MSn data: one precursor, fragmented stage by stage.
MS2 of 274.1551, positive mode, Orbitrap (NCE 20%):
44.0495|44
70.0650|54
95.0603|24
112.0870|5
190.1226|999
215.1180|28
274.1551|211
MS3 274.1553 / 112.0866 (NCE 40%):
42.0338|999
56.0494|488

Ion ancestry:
C15H20N3O2+, minus C10H10O2 gives C5H10N3+
How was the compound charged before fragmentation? [M+H]+. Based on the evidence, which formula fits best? C15H19N3O2. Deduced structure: Cc1nc(CN2CCC(c3ccc(O)cc3)CC2)no1.
